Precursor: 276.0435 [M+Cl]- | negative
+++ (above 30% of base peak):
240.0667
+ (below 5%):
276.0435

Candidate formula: C14H11NO3
What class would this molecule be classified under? Indoles and derivatives
SMILES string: COC(=O)c1cc(O)c2[nH]c3ccccc3c2c1
What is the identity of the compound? Clausine E
Most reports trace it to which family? Rutaceae
Instrument: Orbitrap ID-X
Energy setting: NCE 15%
